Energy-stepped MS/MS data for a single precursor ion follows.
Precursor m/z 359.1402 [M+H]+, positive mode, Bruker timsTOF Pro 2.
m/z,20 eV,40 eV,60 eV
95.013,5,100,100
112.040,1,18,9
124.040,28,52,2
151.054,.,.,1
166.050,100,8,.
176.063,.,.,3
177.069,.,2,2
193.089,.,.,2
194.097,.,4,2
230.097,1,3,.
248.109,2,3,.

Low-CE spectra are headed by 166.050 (C8H8NO3+); high-CE spectra are headed by 95.013 (C5H3O2+).
- Label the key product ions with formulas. 166.050 C8H8NO3+, 124.040 C6H6NO2+, 112.040 C5H6NO2+, 95.013 C5H3O2+
- Predicted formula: C22H18N2O3
- SMILES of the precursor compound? O=C(CCNC(=O)c1ccco1)Nc1cccc(C#Cc2ccccc2)c1
